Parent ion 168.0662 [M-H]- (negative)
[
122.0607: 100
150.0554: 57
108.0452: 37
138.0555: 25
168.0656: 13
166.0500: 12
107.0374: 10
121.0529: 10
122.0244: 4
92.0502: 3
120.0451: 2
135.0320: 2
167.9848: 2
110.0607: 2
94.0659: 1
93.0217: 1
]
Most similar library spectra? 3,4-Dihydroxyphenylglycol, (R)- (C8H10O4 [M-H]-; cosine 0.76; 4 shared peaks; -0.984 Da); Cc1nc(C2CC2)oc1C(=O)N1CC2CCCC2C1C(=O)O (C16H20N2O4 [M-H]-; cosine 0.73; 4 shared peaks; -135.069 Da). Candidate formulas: C6H13F2NS (-1.2 ppm), C8H11NO3 (-2.5 ppm). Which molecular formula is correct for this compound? C8H11NO3. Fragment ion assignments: 150.0554 C8H8NO2-; 122.0607 C7H8NO-; 108.0452 C6H6NO-. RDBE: 4. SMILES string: Cc1ncc(CO)c(CO)c1O. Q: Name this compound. pyridoxine. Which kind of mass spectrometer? Orbitrap ID-X, MSn scans merged into one pseudo-MS2. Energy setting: NCE 20/30/40/60 merged.
